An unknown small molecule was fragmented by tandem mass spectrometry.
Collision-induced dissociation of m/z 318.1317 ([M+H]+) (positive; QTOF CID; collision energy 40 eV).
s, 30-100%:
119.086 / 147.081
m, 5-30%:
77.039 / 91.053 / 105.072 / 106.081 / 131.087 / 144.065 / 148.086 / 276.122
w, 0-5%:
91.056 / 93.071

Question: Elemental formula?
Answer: C15H18F3NO3
Question: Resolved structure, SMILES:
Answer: c1c(C)c(C)cc2c1CC(C(=O)NCCC(O)C(F)(F)F)O2
